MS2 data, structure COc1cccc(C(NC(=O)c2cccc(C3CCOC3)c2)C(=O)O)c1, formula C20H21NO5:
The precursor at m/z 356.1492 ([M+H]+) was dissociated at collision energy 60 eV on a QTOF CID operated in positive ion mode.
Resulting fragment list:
m/z (Th):
91.055 119.050 175.076 128.062 115.055 147.081 117.070 127.055 129.070 132.057 77.039 107.050 109.065 103.055 119.086 71.050
Abundance:
100 76 31 20 15 11 9 8 7 7 7 7 6 6 5 5
Collision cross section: 189.1
